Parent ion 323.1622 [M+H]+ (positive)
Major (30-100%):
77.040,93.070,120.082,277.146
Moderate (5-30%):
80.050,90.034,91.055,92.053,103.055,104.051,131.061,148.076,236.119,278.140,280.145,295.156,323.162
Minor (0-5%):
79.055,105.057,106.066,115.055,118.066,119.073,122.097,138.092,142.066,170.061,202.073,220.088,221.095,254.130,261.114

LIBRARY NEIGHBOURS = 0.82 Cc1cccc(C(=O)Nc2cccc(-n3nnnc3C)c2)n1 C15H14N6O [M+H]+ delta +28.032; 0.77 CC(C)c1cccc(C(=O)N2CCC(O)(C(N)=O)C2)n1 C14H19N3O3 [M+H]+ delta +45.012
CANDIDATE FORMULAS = C17H18N6O (+2.2 ppm), C11H20F2N6O3 (-4.9 ppm), C16H28ClFOS (+4.9 ppm); 39 CHNOPSFCl formulas within 10 ppm
FORMULA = C17H18N6O
FRAGMENTS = 148.076 C9H10NO+; 131.061 C8H7N2+; 120.082 C8H10N+; 104.051 C7H6N+; 103.055 C8H7+; 91.055 C7H7+; 90.034 C6H4N+; 77.040 C6H5+
GROUPS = amide, benzene ring, pyridine
SMILES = Cc1nnnn1-c1cccc(NC(=O)c2cccc(C(C)C)n2)c1
INSTRUMENT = Bruker timsTOF Pro 2
COLLISION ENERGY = 20/40/60 eV combined
CCS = 187.9
